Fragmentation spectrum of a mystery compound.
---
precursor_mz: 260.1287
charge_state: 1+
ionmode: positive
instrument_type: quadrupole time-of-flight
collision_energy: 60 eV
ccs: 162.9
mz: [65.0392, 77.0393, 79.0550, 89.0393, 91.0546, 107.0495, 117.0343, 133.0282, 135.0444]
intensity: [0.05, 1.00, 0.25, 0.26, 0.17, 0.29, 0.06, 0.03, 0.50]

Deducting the [M+H]+ adduct from the precursor gives 260.1287 - 1.0073 = 259.1214 Da.
Entry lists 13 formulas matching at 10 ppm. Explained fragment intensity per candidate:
C8H17N7OS -0.4 ppm, 98%
C15H17NO3 +2.2 ppm, 100%
C10H18ClN5O +5.5 ppm, 88%
C9H18N5O2P +6.2 ppm, 98%
C8H14FN7O2 +8.2 ppm, 97%
Rather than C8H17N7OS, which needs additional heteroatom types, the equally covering C15H17NO3 is selected (+2.2 ppm, RDBE 8).
Main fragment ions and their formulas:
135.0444 C8H7O2+, loss of C7H11NO
117.0343 C8H5O+, loss of C7H13NO2
107.0495 C7H7O+, loss of C8H11NO2
91.0546 C7H7+, loss of C8H11NO3; benzyl/tropylium
89.0393 C7H5+, loss of C8H13NO3
79.0550 C6H7+, loss of C9H11NO3
77.0393 C6H5+, loss of C9H13NO3; phenyl
65.0392 C5H5+, loss of C10H13NO3
Taken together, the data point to O=C(CC1C=CCC1)NCc1cccc(C(=O)O)c1 (C15H17NO3).
Stereochemical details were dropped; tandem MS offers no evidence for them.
